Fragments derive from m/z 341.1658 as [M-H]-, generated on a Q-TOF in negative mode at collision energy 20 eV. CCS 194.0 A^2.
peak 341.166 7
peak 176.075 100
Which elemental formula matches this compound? C15H26N4O3S. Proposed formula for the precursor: C15H25N4O3S-. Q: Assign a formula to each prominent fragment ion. 176.075 C7H14NO2S-. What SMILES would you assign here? CCn1nc(C)c(NC(=O)N2CCC(C)(C)S(=O)(=O)CC2)c1C. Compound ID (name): N-(1-ethyl-3,5-dimethyl-1H-pyrazol-4-yl)-7,7-dimethyl-1,1-dioxo-1lambda6,4-thiazepane-4-carboxamide.
